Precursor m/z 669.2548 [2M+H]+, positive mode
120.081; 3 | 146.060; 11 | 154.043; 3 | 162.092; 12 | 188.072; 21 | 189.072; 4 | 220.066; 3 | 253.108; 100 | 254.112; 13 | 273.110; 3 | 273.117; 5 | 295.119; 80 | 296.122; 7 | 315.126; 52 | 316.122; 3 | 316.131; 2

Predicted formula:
C16H16F2N4O2
Rings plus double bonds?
10
Functional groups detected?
amide, benzene ring, pyrazole
Putative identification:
1-acetyl-N-[3-(difluoromethyl)-5-methyl-1H-pyrazol-4-yl]-2,3-dihydro-1H-indole-5-carboxamide
SMILES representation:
CC(=O)N1CCc2cc(C(=O)Nc3c(C(F)F)n[nH]c3C)ccc21
Instrument:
Bruker timsTOF Pro 2
Which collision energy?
60 eV
CCS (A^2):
234.0
